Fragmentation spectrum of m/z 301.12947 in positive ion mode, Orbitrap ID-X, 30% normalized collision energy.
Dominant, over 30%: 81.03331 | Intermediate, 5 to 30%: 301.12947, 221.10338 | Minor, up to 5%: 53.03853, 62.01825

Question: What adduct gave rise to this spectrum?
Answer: [M+H]+
Question: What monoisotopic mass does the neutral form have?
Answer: 300.1222
Question: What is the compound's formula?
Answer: C15H16N4O3
Question: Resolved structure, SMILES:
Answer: Cc1cnc2c(c1NCc1ccco1)c(=O)n(C)c(=O)n2C
